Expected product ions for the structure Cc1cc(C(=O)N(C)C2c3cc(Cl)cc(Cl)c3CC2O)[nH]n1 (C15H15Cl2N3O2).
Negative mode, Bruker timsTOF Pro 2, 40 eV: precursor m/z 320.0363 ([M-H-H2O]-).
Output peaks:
intense (over 30%) | 305.0144 [C14H9Cl2N3O-] 220.9806 212.0042 [C10H8Cl2N-] 196.9804 108.0328
moderate (5 to 30%) | 304.0059 [C14H8Cl2N3O-] 269.0363 [C14H8ClN3O-] 263.0143 254.0123 247.9897 233.0597 227.0381 223.9675 [C10H4Cl2NO-] 123.0551 [C6H7N2O-] 81.0462 [C4H5N2-] 65.0148 [C3HN2-]
Ion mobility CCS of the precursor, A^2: 170.6
